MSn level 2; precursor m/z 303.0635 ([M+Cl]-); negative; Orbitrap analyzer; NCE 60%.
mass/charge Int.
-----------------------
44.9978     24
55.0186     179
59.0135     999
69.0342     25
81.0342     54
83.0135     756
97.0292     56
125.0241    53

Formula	C13H16O6
Groups	lactone, alcohol, benzene ring
Smiles	c1ccccc1C(O)C(O)C(O)C1OC(=O)CC1O
Name	(4R,5S)-4-hydroxy-5-[(1S,2R,3R)-1,2,3-trihydroxy-3-phenylpropyl]oxolan-2-one
